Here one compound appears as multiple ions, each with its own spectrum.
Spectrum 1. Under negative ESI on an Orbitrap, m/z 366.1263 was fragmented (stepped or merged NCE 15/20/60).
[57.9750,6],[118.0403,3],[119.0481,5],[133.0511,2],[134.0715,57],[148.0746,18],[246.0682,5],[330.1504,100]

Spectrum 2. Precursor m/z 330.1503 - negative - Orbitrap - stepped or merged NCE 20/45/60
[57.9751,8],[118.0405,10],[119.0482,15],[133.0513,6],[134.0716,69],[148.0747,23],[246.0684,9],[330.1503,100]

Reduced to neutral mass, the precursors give 331.1569 from 366.1263 as [M+Cl]-; 331.1576 from 330.1503 as [M-H]-.
formula	C15H21N7S
smiles	CC(C)c1cc(-c2nn3c(CN4CCCCC4)nnc3s2)n[nH]1
